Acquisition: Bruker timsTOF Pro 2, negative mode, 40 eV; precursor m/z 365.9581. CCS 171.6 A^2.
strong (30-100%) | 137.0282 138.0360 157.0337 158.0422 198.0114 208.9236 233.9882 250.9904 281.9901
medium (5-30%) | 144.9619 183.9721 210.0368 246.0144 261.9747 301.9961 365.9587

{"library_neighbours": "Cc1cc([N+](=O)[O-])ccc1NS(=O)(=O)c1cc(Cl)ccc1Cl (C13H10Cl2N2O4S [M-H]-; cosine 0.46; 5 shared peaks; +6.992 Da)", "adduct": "[M-H]-", "formula": "C13H9Cl2F2NO3S", "smiles": "O=S(=O)(Nc1ccc(OC(F)F)cc1)c1cc(Cl)ccc1Cl", "name": "2,5-dichloro-N-[4-(difluoromethoxy)phenyl]benzene-1-sulfonamide"}
